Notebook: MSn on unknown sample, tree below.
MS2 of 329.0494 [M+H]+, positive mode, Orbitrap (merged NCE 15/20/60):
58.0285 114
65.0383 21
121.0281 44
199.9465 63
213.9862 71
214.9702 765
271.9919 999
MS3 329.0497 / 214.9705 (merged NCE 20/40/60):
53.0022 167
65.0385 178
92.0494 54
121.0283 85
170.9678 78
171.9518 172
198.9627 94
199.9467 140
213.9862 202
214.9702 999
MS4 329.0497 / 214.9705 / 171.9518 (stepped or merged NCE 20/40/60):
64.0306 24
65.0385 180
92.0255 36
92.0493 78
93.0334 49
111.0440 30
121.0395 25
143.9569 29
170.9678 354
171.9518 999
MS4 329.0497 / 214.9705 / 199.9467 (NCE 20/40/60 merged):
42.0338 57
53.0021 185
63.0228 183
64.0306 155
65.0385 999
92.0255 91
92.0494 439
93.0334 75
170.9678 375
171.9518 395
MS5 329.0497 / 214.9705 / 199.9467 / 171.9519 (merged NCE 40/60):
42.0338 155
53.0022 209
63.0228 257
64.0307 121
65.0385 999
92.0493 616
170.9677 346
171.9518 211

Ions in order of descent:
C13H18BrN2O3+, minus C5H10N2O gives C8H8BrO2+, minus C2H3O gives C6H5BrO+
C13H18BrN2O3+, minus C5H10N2O gives C8H8BrO2+, minus CH3 gives C7H5BrO2+, minus CO gives C6H5BrO+
1. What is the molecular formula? C13H17BrN2O3
2. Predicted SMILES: COc1cc(CNC2CC2)cc(Br)c1OCC(N)=O
